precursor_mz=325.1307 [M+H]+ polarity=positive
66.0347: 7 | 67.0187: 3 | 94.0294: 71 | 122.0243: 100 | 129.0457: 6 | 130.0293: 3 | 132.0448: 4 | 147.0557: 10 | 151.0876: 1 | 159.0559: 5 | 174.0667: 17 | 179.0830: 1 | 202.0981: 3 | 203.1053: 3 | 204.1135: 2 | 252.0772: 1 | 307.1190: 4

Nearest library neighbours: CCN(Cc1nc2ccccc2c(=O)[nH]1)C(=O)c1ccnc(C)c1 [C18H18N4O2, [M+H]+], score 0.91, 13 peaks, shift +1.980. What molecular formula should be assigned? C17H16N4O3. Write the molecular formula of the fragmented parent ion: C17H17N4O3+. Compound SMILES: CCN(Cc1nc2ccccc2c(=O)[nH]1)C(=O)c1cc[nH]c(=O)c1. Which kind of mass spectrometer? Bruker timsTOF Pro 2. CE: 40 eV.
